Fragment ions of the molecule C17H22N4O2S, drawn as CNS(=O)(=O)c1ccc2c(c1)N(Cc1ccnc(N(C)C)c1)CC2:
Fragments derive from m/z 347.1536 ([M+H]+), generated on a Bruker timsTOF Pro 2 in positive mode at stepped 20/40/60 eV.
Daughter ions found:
{92.0499 / 2; 93.0578 / 5; 94.0655 / 4; 107.0735 / 9; 119.0607 / 2; 121.0764 / 8; 134.0846 / 13; 136.1001 / 67; 252.1505 / 7; 347.1542 / 100}
Collision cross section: 176.8
